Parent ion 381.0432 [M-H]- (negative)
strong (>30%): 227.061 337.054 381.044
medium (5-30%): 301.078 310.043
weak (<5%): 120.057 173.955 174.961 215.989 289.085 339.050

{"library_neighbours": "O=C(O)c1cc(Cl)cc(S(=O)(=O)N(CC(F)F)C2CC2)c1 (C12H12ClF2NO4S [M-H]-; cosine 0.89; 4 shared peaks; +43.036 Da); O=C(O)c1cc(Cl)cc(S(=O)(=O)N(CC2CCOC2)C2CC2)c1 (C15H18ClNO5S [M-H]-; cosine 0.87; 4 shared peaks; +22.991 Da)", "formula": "C15H15ClN4O4S", "fragments": "337.054 C14H14ClN4O2S-, 301.078 C14H13N4O2S-, 227.061 C8H11N4O2S-", "neutral_losses": "CO2 (carbon dioxide) to 337.054", "groups": "carboxylic acid; sulfonamide; benzene ring; piperazine; aryl chloride", "smiles": "O=C(O)c1cc(Cl)cc(S(=O)(=O)N2CCN(c3cnccn3)CC2)c1", "name": "3-chloro-5-{[4-(pyrazin-2-yl)piperazin-1-yl]sulfonyl}benzoic acid", "instrument": "Bruker timsTOF Pro 2", "collision_energy": "20 eV", "ccs": "189.9"}
